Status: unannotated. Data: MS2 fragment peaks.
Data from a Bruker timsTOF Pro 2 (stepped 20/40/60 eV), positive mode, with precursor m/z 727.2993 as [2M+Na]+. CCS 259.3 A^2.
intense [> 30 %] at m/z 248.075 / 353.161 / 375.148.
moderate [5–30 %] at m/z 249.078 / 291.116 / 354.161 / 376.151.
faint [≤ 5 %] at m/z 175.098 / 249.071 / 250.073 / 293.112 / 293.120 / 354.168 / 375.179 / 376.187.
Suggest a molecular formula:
C19H20N4O3
Inferred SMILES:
COc1ccc(OC)c(CC(=O)Nc2cccc(-c3nncn3C)c2)c1
